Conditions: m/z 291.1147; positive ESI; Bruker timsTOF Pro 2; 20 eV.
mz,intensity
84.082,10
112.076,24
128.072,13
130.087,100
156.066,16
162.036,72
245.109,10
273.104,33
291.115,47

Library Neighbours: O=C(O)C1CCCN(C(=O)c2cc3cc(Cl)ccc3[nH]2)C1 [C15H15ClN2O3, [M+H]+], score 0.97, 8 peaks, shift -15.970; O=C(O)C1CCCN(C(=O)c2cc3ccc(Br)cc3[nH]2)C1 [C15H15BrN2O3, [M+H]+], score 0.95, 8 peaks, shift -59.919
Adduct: [M+H]+
Formula: C15H15FN2O3
Fragments: 273.104 C15H14FN2O2+; 162.036 C9H5FNO+; 130.087 C6H12NO2+
Diagnostic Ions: 84.082 = tetrahydropyridinium (piperidine type)
Smiles: O=C(O)C1CCCN(C(=O)c2cc3c(F)cccc3[nH]2)C1
Name: 1-(4-fluoro-1H-indole-2-carbonyl)piperidine-3-carboxylic acid
